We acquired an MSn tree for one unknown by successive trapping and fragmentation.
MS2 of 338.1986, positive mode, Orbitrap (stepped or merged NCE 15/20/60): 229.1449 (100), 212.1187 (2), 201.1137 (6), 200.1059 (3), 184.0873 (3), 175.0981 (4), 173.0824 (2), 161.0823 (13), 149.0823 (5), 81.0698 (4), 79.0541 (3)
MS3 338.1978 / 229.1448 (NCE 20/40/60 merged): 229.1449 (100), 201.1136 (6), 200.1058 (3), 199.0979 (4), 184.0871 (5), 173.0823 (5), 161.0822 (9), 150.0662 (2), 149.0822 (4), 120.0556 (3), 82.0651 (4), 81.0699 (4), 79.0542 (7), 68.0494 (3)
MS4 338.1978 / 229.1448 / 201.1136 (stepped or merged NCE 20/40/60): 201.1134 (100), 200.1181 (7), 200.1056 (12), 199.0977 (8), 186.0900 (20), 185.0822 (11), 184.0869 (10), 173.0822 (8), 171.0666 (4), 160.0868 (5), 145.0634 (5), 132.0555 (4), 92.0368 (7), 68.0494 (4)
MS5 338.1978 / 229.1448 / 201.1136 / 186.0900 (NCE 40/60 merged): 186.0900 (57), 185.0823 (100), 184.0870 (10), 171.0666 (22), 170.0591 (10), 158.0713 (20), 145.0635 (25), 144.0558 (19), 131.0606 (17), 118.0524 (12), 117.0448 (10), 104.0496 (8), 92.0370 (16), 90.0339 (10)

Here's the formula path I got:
C19H24N5O+, minus C6H7NO gives C13H17N4+, minus C2H4 gives C11H13N4+, minus CH3 gives C10H10N4+
Question: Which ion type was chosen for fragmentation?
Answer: [M+H]+
Question: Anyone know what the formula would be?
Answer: C19H23N5O
Question: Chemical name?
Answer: 3-methyl-4-[(1-{2-methylpyrazolo[1,5-a]pyrazin-4-yl}piperidin-4-yl)methoxy]pyridine
Question: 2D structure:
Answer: Cc1cc2c(N3CCC(COc4ccncc4C)CC3)nccn2n1
